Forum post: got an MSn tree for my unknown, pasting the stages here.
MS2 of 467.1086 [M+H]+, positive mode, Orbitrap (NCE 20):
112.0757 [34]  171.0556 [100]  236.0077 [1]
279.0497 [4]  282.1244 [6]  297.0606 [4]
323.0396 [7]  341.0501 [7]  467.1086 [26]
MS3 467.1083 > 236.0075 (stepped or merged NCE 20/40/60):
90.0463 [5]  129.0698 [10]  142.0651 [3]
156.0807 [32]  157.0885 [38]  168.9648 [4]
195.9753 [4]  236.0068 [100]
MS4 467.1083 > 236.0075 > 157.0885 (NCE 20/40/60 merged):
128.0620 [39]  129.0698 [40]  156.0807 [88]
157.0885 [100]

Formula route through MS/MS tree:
C23H24BrN4O2+ -(C12H13N3O2)-> C11H11BrN+ -(Br)-> C11H11N+
Which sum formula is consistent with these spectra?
C23H23BrN4O2
State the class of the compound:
N-acylpiperidines
Translate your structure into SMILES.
Cc1cc(Br)ccc1NC(=O)C1CCN(C(=O)c2cccn2-c2cccnc2)CC1
What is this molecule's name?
N-(4-BROMO-2-METHYLPHENYL)-1-[1-(PYRIDIN-3-YL)-1H-PYRROLE-2-CARBONYL]PIPERIDINE-4-CARBOXAMIDE
